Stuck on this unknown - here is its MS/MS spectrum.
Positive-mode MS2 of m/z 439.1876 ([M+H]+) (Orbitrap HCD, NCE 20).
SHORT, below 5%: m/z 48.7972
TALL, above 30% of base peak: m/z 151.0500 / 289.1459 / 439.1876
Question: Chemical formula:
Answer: C22H23FN6O3
Question: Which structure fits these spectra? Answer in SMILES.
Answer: COc1ccc(-c2ncnc(N3CCN(C(=O)Cn4cnc(C)cc4=O)CC3)c2F)cc1
